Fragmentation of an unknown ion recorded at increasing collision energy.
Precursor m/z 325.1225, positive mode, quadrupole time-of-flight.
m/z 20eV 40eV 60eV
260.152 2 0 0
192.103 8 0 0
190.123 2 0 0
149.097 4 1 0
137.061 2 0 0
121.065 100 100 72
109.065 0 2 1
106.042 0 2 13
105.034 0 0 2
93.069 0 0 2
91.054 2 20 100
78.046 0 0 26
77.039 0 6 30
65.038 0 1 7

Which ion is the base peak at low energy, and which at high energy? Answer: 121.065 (C8H9O+) and 91.054 (C7H7+), respectively.
1. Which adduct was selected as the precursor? [M+H]+
2. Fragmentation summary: 121.065 C8H9O+, 106.042 C7H6O+, 91.054 C7H7+, 78.046 C6H6+, 77.039 C6H5+
3. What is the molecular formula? C15H20N2O4S
4. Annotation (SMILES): CCCc1noc(C(C)S(=O)(=O)Cc2cccc(OC)c2)n1
